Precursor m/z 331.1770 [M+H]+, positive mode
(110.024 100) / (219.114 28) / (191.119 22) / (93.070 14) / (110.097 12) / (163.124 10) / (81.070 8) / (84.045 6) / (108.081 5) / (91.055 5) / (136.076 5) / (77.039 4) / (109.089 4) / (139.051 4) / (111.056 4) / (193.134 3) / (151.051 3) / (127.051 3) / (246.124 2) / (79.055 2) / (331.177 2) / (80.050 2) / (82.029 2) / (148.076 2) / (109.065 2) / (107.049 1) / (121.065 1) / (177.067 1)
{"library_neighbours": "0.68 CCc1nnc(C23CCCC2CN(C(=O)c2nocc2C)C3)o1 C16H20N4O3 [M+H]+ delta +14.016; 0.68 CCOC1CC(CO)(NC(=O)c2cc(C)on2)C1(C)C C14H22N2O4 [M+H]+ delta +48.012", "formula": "C17H22N4O3", "fragments": "219.114 C12H15N2O2+, 191.119 C11H15N2O+, 110.097 C7H12N+, 110.024 C5H4NO2+, 93.070 C7H9+", "rdbe": "9", "smiles": "Cc1conc1C(=O)N1CC2CCCC2(c2nc(C(C)C)no2)C1", "instrument": "Bruker timsTOF Pro 2", "collision_energy": "40 eV", "ccs": "174.9"}
